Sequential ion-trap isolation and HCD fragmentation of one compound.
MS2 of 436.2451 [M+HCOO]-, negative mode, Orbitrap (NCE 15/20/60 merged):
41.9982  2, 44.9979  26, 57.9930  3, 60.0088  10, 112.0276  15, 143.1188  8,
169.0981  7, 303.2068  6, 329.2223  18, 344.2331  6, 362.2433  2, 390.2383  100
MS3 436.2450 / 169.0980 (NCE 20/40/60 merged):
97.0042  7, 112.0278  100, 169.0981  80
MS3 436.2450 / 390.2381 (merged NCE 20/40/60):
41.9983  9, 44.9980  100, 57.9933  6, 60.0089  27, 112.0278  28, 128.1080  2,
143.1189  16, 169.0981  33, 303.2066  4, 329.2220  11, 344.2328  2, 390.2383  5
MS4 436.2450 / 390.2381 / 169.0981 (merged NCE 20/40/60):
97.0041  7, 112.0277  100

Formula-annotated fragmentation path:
C22H34N3O6-, minus C14H21NO4 gives C8H13N2O2-
C22H34N3O6-, minus CH2O2 gives C21H32N3O4-, minus C13H19NO2 gives C8H13N2O2-
1. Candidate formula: C21H33N3O4
2. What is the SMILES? CNC(=O)C(NC(=O)C(CCCc1ccccc1)C(C)N(O)C=O)C(C)(C)C
